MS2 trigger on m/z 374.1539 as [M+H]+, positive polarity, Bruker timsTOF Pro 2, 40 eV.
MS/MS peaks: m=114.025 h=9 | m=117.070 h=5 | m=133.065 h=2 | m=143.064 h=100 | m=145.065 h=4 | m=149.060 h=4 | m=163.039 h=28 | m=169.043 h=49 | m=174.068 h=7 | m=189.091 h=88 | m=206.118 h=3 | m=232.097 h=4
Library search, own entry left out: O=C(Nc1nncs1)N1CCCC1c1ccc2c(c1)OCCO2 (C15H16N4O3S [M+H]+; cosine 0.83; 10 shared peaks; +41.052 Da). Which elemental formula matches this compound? C19H23N3O3S. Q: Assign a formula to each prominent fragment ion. 232.097 C13H14NO3+; 189.091 C12H13O2+; 169.043 C7H9N2OS+; 149.060 C9H9O2+; 145.065 C10H9O+; 143.064 C6H11N2S+; 117.070 C9H9+; 114.025 C4H6N2S+. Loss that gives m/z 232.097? C6H10N2S. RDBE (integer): 10. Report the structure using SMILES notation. c1cc2c(cc1C1CCCN1C(=O)Nc1nc(CCC)cs1)OCCO2.
